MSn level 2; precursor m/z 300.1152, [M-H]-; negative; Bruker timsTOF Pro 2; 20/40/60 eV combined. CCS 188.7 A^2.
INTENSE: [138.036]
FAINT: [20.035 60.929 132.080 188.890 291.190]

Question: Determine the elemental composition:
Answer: C16H16FN3O2
Question: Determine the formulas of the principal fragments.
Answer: 138.036 C7H5FNO-
Question: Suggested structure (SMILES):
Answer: O=C(CCNC(=O)c1ccc(F)cc1)NCc1cccnc1
